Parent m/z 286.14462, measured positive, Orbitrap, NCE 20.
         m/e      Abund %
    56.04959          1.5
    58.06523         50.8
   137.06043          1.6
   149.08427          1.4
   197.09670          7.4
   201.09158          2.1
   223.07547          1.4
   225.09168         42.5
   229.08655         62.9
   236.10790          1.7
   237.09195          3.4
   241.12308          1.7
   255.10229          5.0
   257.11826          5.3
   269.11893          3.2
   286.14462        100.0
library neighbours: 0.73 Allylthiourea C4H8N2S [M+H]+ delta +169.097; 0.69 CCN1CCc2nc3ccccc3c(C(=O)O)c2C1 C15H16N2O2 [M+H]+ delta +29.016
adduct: [M+H]+
candidate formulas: C10H25ClN3O2P (+0.2 ppm), C8H21FN5O3P (+2.6 ppm), C17H19NO3 (+3.0 ppm), C7H17F2N7O3 (+4.4 ppm); 11 CHNOPSFCl formulas within 5 ppm
formula: C17H19NO3
fragments: 269.11893 C17H17O3+, 257.11826 C16H17O3+, 255.10229 C16H15O3+, 237.09195 C16H13O2+, 229.08655 C14H13O3+, 225.09168 C15H13O2+, 197.09670 C14H13O+, 58.06523 C3H8N+
class: Amaryllidaceae alkaloids / Galanthamine-type amaryllidaceae alkaloids
np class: Alkaloids > Tyrosine alkaloids
smiles: C1CC23C=CC(=O)CC2Oc2c(OC)ccc(c23)CN1C
name: Galanthaminone
reported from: Ungernia victoris, Leucojum aestivum, Galanthus elwesii, Ungernia sewerzowii, among others
